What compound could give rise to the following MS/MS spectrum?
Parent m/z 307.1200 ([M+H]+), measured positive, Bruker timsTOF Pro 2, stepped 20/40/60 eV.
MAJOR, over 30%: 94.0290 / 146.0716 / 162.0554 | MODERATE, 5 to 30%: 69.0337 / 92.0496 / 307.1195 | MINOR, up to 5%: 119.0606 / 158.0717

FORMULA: C17H14N4O2
NAME: 2-(1-{[2-(furan-2-yl)-5-methyl-1,3-oxazol-4-yl]methyl}-1H-imidazol-2-yl)pyridine
SMILES: Cc1oc(-c2ccco2)nc1Cn1ccnc1-c1ccccn1
